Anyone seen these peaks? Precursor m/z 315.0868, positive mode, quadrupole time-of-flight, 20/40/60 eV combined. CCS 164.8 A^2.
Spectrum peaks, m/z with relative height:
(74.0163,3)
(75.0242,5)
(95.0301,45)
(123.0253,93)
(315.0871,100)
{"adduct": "[M+H]+", "precursor_ion": "C13H11F4N4O+", "formula": "C13H10F4N4O", "rdbe": "9", "groups": "amide; benzene ring; trifluoromethyl; aryl fluoride", "smiles": "O=C(c1ccc(F)cc1)N1CCn2c(nnc2C(F)(F)F)C1"}
